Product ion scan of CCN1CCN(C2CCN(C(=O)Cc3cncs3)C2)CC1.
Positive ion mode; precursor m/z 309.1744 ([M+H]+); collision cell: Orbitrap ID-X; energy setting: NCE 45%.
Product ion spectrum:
>30%: 70.0651 [C4H8N+]; 195.0590 [C9H11N2OS+]; 126.0009 [C5H4NOS+]; 115.1231 [C6H15N2+]; 184.1812 [C10H22N3+]; 112.0996 [C6H12N2+]; 96.0445 [C5H6NO+] | 5-30%: 156.1497 [C8H18N3+]; 72.0808 [C4H10N+]; 113.1074 [C6H13N2+]; 98.0060 [C4H4NS+]; 111.0918 [C6H11N2+]
